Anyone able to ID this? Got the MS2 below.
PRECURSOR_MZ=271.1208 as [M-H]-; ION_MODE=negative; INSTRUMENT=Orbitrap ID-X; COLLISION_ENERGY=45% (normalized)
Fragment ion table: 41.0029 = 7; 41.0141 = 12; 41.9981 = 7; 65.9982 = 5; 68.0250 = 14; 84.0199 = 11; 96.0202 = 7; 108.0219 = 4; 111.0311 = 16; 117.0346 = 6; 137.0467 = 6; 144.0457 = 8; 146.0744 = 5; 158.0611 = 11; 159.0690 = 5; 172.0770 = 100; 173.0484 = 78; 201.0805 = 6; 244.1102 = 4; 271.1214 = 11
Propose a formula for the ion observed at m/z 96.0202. C3H2N3O-. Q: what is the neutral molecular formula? C14H16N4O2. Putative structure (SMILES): COc1ccc(C2CCN(C(=O)c3cn[nH]n3)C2)cc1.
